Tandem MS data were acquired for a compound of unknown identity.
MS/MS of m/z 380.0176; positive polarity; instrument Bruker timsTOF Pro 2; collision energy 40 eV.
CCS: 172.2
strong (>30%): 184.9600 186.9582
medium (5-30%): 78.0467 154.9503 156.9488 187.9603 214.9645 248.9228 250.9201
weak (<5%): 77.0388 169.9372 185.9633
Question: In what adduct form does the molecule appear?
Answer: [M+H]+
Question: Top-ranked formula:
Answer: C13H18BrNO5S
Question: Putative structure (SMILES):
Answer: CCN(CC(C)C(=O)O)S(=O)(=O)c1ccc(Br)c(OC)c1
